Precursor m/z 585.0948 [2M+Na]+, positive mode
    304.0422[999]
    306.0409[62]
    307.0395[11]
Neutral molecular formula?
C13H12FNO3S
Which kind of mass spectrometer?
Bruker timsTOF Pro 2
CE:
20 eV
Collision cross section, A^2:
231.3
